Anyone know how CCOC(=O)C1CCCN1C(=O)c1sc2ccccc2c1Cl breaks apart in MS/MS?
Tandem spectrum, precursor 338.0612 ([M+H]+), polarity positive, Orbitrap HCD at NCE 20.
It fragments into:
strong (>30%): 194.967 [C9H4ClOS+] 264.024 [C13H11ClNOS+]
medium (5-30%): 142.086 [C7H12NO2+] 292.019 [C14H11ClNO2S+] 338.061 [C16H17ClNO3S+]
